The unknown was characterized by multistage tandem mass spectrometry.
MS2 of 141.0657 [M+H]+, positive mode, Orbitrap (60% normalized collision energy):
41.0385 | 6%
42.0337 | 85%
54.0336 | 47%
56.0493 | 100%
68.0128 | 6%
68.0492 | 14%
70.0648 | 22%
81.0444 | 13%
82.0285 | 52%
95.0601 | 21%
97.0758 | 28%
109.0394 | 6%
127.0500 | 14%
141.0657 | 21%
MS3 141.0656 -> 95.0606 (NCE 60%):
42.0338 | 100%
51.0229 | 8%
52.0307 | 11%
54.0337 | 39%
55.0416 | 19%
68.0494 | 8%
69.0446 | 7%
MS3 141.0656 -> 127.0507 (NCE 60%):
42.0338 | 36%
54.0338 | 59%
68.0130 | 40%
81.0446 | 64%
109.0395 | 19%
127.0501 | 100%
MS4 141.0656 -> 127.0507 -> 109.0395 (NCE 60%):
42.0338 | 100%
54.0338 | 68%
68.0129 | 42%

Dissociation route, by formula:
C6H9N2O2+ -(CH2O2)-> C5H7N2+
C6H9N2O2+ -(CH2)-> C5H7N2O2+ -(H2O)-> C5H5N2O+
Write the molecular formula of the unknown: C6H8N2O2
Structure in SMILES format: Cc1ncn(C)c1C(=O)O
